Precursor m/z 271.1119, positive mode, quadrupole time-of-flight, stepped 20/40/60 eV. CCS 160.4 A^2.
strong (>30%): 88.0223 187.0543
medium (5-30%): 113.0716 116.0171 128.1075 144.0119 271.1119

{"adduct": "[M+H]+", "formula": "C12H18N2O3S", "smiles": "O=C1CSCN1CC(=O)N1CCOCC1C1CC1"}
